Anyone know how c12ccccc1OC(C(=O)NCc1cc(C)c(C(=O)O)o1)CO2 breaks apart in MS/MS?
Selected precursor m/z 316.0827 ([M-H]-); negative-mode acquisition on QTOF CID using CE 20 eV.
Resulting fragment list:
mz 83.050 intensity 81
mz 95.050 intensity 20
mz 107.037 intensity 304
mz 108.021 intensity 32
mz 108.045 intensity 48
mz 109.029 intensity 127
mz 134.024 intensity 73
mz 135.045 intensity 21
mz 137.060 intensity 108
mz 165.055 intensity 320
mz 178.051 intensity 619
mz 200.072 intensity 21
mz 202.087 intensity 999
mz 244.098 intensity 223
mz 272.092 intensity 107
mz 316.083 intensity 592
